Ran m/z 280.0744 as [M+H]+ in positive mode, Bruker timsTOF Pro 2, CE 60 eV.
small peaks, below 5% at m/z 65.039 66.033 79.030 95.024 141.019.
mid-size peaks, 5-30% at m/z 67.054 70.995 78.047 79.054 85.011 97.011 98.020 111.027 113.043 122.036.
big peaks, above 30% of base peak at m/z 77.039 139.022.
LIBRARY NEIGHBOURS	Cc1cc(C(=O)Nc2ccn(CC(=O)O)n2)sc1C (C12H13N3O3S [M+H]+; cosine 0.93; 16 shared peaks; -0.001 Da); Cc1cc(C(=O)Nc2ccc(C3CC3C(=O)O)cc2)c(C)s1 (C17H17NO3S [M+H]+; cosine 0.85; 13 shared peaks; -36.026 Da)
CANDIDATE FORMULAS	C15H9F4N (0.0 ppm), C12H13N3O3S (-2.3 ppm), C8H15ClN5O2P (+6.9 ppm), C7H11ClFN7O2 (+8.8 ppm); 40 CHNOPSFCl formulas within 10 ppm
FORMULA	C12H13N3O3S
FRAGMENTS	139.022 C7H7OS+; 122.036 C5H4N3O+; 113.043 C6H9S+; 111.027 C6H7S+; 98.020 C5H6S+; 97.011 C5H5S+
SMILES	N(C(=O)c1sc(C)cc1C)c1ccn(CC(=O)O)n1
